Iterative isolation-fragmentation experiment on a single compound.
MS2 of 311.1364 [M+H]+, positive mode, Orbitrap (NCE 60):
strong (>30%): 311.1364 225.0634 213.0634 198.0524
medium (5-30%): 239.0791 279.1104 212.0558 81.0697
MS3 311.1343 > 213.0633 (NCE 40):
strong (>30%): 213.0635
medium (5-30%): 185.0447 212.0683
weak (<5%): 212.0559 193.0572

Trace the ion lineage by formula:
C16H18F3N2O+ -(C6H10O)-> C10H8F3N2+
What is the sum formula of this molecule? C16H17F3N2O
Q: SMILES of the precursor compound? OCC1CCCN(c2ccnc3cc(C(F)(F)F)ccc23)C1
